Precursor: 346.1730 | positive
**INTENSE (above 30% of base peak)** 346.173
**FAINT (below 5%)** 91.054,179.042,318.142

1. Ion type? [M+Na]+
2. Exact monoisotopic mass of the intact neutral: 323.1845
3. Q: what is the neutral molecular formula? C16H25N3O4
4. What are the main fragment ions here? 318.142 C14H21N3NaO4+
5. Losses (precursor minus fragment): C2H4 (ethylene) to 318.142
6. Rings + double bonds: 6
7. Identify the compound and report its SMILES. CCOC(=O)C1CCN(C(=O)c2cn(CC)nc2OCC)CC1
8. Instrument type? Orbitrap ID-X
9. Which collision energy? NCE 20/45/60 merged
